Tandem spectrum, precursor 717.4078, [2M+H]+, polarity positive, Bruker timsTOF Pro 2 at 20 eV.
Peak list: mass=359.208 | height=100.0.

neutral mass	358.2005
formula	C19H26N4O3
